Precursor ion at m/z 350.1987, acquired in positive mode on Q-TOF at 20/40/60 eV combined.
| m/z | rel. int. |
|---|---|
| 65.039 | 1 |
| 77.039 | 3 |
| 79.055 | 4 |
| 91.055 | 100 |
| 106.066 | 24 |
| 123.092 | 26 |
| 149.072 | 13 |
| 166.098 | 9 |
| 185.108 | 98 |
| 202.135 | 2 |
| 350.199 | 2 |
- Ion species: [M+H]+
- Empirical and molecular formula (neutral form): C20H23N5O
- Assign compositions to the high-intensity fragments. 185.108 C12H13N2+; 166.098 C8H12N3O+; 149.072 C8H9N2O+; 123.092 C7H11N2+; 106.066 C7H8N+; 91.055 C7H7+; 79.055 C6H7+
- Compound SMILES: Cc1cccc(CNC(=O)NC(C)c2cnn(Cc3ccccc3)c2)n1
- Substance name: 3-[1-(1-benzyl-1H-pyrazol-4-yl)ethyl]-1-[(6-methylpyridin-2-yl)methyl]urea
